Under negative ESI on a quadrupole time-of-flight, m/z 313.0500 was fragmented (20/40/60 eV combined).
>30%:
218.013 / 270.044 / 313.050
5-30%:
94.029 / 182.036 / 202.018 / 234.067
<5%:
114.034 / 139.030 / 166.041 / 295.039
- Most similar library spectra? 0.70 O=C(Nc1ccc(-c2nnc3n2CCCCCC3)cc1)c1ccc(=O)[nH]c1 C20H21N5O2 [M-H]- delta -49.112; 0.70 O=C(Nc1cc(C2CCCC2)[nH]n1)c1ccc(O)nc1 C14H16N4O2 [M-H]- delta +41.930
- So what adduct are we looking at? [M-H]-
- Empirical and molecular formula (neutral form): C15H11ClN4O2
- Can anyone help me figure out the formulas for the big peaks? 218.013 C10H5ClN3O-, 182.036 C10H4N3O-, 94.029 C5H4NO-
- Structure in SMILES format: O=C(Nc1cc(-c2cccc(Cl)c2)n[nH]1)c1cc(O)ccn1
- Structure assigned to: N-[3-(3-chlorophenyl)-1H-pyrazol-5-yl]-4-hydroxypyridine-2-carboxamide
